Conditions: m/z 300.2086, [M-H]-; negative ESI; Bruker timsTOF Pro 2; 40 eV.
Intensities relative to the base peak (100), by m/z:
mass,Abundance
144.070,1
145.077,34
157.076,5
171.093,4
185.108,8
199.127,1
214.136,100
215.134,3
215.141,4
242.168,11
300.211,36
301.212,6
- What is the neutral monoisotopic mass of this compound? 301.2154
- Which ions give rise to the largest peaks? 242.168 C15H20N3-; 214.136 C13H16N3-; 145.077 C9H9N2-
- Neutral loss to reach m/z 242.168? C3H6O
- Formula: C18H27N3O
- Which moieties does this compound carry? alcohol, tertiary amine, benzene ring, piperidine, imidazole
- Which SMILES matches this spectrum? c12ccc(C)cc1nc(C1CCCN(CCC(C)(C)O)C1)[nH]2
